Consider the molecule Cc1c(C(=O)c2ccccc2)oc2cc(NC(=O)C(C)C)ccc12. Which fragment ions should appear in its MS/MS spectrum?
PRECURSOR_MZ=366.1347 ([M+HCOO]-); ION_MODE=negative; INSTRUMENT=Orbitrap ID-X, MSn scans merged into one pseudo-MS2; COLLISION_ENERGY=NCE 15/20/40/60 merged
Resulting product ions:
44.9977 12
61.9878 3
250.0873 27 (C16H12NO2-)
320.1291 100 (C20H18NO3-)
